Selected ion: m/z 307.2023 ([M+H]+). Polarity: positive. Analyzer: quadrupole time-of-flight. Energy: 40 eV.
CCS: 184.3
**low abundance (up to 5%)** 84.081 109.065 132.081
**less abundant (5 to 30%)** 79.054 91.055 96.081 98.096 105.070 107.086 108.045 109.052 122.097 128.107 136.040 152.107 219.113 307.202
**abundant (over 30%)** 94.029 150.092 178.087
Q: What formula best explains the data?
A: C17H26N2O3
Q: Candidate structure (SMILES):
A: COCC1CCN(C(=O)c2cc(O)nc(CC(C)C)c2)CC1
